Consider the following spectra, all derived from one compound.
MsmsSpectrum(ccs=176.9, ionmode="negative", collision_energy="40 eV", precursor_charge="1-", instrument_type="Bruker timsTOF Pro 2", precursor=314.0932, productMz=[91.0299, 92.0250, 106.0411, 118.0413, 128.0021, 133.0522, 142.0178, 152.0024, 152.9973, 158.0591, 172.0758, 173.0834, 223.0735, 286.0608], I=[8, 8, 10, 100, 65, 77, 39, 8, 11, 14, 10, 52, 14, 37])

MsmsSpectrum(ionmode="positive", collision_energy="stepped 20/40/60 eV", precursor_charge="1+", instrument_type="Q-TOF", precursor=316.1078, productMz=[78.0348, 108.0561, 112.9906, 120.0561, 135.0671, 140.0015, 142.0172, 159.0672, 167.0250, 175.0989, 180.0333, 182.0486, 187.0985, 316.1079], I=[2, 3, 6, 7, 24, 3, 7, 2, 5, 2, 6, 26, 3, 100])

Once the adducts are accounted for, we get 315.1005 from 314.0932 as [M-H]-; 315.1005 from 316.1078 as [M+H]+.
Give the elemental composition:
C14H14ClN7
Fragment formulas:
from the [M+H]+ precursor, 182.0486 C8H9ClN3+, 180.0333 C8H7ClN3+, 142.0172 C5H5ClN3+, 135.0671 C6H7N4+, 120.0561 C6H6N3+
SMILES:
n1c(NC2CCN(c3ncc(Cl)cn3)C2)ccc2nccn12
What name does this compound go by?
1-(5-chloropyrimidin-2-yl)-N-{imidazo[1,2-b]pyridazin-6-yl}pyrrolidin-3-amine
